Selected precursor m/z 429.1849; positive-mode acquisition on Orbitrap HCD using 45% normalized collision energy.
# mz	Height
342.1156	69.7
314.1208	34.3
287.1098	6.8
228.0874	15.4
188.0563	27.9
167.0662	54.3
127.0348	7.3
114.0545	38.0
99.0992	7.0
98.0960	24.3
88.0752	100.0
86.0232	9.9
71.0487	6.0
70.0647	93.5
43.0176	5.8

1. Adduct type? [M+H]+
2. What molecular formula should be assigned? C21H22F2N6O2
3. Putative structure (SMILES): O=C(Nc1cnn2ccc(N3CCCC3c3cc(F)ccc3F)nc12)N1CCC(O)C1
4. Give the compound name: Larotrectinib
